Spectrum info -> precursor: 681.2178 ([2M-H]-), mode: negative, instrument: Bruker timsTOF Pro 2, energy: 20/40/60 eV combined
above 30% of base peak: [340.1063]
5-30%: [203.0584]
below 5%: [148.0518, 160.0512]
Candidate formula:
C16H15N5O4
Functional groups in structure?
amide; nitro; benzene ring; furan
Propose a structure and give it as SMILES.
Cc1cc([N+](=O)[O-])ccc1C(=O)NCCc1nnc(-c2ccco2)[nH]1
Compound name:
N-{2-[5-(furan-2-yl)-4H-1,2,4-triazol-3-yl]ethyl}-2-methyl-4-nitrobenzamide
